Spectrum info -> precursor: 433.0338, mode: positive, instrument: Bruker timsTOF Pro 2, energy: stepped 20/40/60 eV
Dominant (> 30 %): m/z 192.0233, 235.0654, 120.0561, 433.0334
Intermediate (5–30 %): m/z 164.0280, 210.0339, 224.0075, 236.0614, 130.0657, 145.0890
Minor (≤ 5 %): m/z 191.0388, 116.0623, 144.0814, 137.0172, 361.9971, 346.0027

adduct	[M+H]+
formula	C18H17BrN4O2S
smiles	Cn1cc(-c2nc(C(=O)N3CCOC(c4ccc(Br)cc4)C3)cs2)cn1
